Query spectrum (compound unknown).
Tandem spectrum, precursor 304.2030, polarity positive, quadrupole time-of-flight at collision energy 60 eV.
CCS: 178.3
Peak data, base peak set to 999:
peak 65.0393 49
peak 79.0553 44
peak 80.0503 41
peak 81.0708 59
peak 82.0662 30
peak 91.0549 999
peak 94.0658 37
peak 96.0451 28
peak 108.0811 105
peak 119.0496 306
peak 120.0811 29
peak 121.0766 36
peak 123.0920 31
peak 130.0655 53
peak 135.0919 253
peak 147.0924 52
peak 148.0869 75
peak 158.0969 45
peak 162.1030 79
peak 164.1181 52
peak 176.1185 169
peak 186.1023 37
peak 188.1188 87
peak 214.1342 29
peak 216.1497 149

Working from [M+H]+: M = 304.2030 - 1.0073 = 303.1957 Da.
Against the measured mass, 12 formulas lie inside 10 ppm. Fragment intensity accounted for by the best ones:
C10H25N9S +1.2 ppm, 52%
C17H25N3O2 +3.5 ppm, 87%
C12H23F2N7 -8.5 ppm, 61%
C10H22FN9O +8.5 ppm, 68%
C22H25N -9.8 ppm, 44%
Scoring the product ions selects C17H25N3O2 (mass error +3.5 ppm, RDBE 7).
Which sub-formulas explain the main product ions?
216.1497 C13H18N3+, loss of C4H8O2
188.1188 C11H14N3+, loss of C6H12O2
176.1185 C10H14N3+, loss of C7H12O2
135.0919 C8H11N2+, loss of C9H15NO2
130.0655 C9H8N+, loss of C8H18N2O2
119.0496 C8H7O+, loss of C9H19N3O
91.0549 C7H7+, loss of C10H19N3O2; benzyl/tropylium
Proposed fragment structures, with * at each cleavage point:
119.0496 *Cc1cccc(C(*)=O)c1
91.0549 *Cc1cccc(*)c1
Result: 1-(1-{3-[(morpholin-4-yl)methyl]benzoyl}pyrrolidin-3-yl)methanamine | C17H25N3O2 | NCC1CCN(C(=O)c2cccc(CN3CCOCC3)c2)C1
